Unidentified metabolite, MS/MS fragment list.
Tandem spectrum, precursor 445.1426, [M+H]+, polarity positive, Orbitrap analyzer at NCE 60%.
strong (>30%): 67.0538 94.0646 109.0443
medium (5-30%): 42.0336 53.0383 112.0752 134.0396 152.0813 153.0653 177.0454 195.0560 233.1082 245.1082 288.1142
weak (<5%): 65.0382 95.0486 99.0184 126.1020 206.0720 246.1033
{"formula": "C22H22ClFN4O3", "smiles": "COc1ccc(Cl)cc1NC(=O)N1CCCC(c2nnc(Cc3ccc(F)cc3)o2)C1"}
